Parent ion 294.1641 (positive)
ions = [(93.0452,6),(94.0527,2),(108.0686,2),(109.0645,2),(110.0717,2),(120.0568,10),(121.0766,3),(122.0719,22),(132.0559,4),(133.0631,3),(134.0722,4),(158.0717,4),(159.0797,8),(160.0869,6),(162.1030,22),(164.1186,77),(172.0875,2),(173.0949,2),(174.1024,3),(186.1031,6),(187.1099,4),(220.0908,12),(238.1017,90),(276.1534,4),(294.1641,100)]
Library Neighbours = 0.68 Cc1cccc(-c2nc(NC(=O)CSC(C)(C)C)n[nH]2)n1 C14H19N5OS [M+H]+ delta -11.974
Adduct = [M+H]+
Candidate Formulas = C15H23N3OS (+2.2 ppm), C10H18F3N7 (-2.6 ppm), C12H21F6N (-3.4 ppm), C20H20FN (-3.9 ppm), C13H25FNO3P (+4.1 ppm); 18 CHNOPSFCl formulas within 10 ppm
Formula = C15H23N3OS
Fragments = 238.1017 C11H16N3OS+, 220.0908 C11H14N3S+, 164.1186 C9H14N3+, 162.1030 C9H12N3+, 160.0869 C9H10N3+, 122.0719 C6H8N3+, 120.0568 C6H6N3+, 93.0452 C5H5N2+
Groups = amide; thioether; pyridine; pyrrolidine
Smiles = CC(C)(C)SCC(=O)Nc1cccnc1N1CCCC1
Name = 2-(tert-butylsulfanyl)-N-[2-(pyrrolidin-1-yl)pyridin-3-yl]acetamide
Instrument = Bruker timsTOF Pro 2
Collision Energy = stepped 20/40/60 eV
Ccs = 173.9
